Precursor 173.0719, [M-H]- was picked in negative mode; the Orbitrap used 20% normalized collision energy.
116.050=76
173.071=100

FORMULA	C10H10N2O
CLASS	Organoheterocyclic compounds / Indoles and derivatives
NP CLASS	Alkaloids / Tryptophan alkaloids
SMILES	CNC(=O)c1cc2ccccc2[nH]1
NAME	N-methyl-1H-indole-2-carboxamide
